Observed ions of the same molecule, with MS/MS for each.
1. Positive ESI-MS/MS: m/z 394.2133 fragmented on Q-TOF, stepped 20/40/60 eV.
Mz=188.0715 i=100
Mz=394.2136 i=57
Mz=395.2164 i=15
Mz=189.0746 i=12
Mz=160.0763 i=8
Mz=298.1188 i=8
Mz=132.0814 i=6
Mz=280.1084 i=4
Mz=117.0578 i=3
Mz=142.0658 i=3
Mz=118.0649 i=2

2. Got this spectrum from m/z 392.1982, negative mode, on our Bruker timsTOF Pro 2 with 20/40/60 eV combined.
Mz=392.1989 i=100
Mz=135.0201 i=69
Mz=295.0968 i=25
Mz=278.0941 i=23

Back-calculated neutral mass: 393.2060 from 394.2133 as [M+H]+, 393.2055 from 392.1982 as [M-H]-.
1. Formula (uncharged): C23H27N3O3
2. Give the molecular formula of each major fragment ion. from the [M-H]- precursor, 295.0968 C16H13N3O3-, 278.0941 C16H12N3O2-, 135.0201 C6H3N2O2-
3. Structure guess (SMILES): CN1C(=O)CCc2cc(C(=O)Nc3ncccc3OCC3CCCCC3)ccc21
